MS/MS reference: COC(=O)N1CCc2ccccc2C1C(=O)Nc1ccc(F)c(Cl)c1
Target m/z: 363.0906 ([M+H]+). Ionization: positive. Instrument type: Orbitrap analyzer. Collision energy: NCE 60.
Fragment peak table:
strong (>30%): 190.0862 146.0961
medium (5-30%): 131.0727 42.0336 117.0696 132.0804
weak (<5%): 115.0539 130.0647 105.0694
